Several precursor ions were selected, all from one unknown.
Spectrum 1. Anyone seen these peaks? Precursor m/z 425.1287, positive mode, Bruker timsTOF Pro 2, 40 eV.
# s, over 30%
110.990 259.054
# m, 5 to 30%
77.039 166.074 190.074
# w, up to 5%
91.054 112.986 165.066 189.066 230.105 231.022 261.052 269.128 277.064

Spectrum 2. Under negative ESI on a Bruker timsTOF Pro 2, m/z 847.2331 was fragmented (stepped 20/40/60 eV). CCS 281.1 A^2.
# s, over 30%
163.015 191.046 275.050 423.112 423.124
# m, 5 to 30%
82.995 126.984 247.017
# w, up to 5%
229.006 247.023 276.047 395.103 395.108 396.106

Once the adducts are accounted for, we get 424.1214 from 425.1287 as [M+H]+; 424.1202 from 847.2331 as [2M-H]-.
Q: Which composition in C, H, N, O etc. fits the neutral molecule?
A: C21H20N4O4S
Q: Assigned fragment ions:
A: from the [2M-H]- precursor, 191.046 C9H7N2O3-; 82.995 C4H3S-
Q: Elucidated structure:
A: C#CCCC1(CCC(=O)Nc2cc3c(cc2NC(=O)c2cccs2)OCCO3)N=N1
